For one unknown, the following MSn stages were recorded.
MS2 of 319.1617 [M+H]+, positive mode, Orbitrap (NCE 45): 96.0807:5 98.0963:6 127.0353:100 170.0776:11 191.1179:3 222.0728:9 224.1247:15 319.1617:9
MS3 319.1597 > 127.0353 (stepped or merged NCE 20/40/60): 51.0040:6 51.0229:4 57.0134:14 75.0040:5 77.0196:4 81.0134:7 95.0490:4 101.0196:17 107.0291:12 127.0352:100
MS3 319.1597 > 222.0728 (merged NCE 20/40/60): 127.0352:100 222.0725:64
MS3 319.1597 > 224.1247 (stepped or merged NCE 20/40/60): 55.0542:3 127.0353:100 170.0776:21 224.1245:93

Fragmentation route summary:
C18H21F2N2O+ -(C11H16N2O)-> C7H5F2+
C18H21F2N2O+ -(C5H5NO)-> C13H16F2N+
1. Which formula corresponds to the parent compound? C18H20F2N2O
2. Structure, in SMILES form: c1cnccc1OCC1CCCN(Cc2c(F)cccc2F)C1
